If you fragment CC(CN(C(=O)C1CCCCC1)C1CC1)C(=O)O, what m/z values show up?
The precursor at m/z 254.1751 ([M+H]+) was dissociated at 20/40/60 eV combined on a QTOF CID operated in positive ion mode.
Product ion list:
strong (>30%): 83.086 126.093 144.103
medium (5-30%): 70.065 111.081 236.165
weak (<5%): 98.097 254.175
Collision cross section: 158.2
